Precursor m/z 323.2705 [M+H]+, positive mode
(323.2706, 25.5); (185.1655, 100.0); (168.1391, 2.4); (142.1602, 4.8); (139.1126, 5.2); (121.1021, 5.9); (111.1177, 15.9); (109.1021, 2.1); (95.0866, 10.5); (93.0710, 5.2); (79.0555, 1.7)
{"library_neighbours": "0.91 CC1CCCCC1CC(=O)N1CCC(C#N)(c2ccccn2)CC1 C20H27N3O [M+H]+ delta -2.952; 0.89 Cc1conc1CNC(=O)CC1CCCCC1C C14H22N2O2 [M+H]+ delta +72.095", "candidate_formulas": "C12H34N8S (+1.6 ppm), C19H34N2O2 (+3.7 ppm), C24H34 (-8.8 ppm); 7 CHNOPSFCl formulas within 10 ppm", "formula": "C19H34N2O2", "precursor_ion": "C19H35N2O2+", "smiles": "CCC1CCC(N(C)C(=O)NC(C2CCOCC2)C2CC2)CC1", "instrument": "Bruker timsTOF Pro 2", "collision_energy": "20 eV"}
